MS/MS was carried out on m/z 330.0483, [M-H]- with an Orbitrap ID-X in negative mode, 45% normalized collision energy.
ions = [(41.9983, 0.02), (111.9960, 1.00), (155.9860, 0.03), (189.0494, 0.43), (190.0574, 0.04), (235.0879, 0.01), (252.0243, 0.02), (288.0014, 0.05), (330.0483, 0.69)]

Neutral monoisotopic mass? 331.0546. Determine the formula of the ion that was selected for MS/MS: C16H13ClN3OS-. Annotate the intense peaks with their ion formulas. 288.0014 C13H7ClN3OS-; 190.0574 C10H10N2S-; 189.0494 C10H9N2S-; 111.9960 C5H3ClN-. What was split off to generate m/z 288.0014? C3H6. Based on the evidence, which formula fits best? C16H14ClN3OS. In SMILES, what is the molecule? CC1CCc2c(sc(NC(=O)c3cccnc3Cl)c2C#N)C1.
